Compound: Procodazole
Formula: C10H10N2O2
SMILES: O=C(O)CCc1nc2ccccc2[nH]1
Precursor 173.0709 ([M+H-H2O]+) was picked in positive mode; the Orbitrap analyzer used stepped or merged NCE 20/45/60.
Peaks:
abundant [30-100%]:
131.0603 [C8H7N2+], 173.0710 [C10H9N2O+]
less abundant [5-30%]:
65.0386, 92.0495, 97.0076, 104.0496, 145.0759 [C9H9N2+]
low abundance [0-5%]:
95.0493, 119.0608 [C7H7N2+], 132.0679 [C8H8N2+]
